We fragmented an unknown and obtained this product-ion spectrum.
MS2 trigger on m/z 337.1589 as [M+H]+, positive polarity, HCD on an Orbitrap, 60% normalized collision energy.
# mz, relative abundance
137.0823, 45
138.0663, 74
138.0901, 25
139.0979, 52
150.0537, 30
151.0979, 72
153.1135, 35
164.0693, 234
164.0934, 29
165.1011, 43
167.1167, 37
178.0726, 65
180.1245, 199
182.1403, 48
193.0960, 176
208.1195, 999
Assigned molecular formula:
C15H18F2N6O
SMILES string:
Fc1cc(F)cc(NC(=O)Nc2cnc(N(C)C)nc2N(C)C)c1
